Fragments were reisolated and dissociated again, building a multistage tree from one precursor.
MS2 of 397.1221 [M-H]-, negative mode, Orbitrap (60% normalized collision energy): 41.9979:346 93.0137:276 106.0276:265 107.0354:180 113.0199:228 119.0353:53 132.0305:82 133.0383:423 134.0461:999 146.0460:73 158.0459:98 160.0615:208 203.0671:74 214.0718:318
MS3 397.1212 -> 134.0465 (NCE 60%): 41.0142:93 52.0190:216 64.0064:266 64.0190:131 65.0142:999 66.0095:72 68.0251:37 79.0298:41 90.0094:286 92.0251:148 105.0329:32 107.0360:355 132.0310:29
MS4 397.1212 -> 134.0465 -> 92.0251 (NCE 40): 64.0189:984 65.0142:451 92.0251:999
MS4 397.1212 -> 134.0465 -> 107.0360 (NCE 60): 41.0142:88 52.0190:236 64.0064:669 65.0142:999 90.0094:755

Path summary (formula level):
C19H15F2N6O2- -(C14H11F2NO2)-> C5H4N5- -(CH2N2)-> C4H2N3-
C19H15F2N6O2- -(C14H11F2NO2)-> C5H4N5- -(CHN)-> C4H3N4-
What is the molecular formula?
C19H16F2N6O2
Please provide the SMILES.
C(Nc1ncnc2c1cnn2CCNC(=O)c1ccc(F)cc1F)c1ccco1
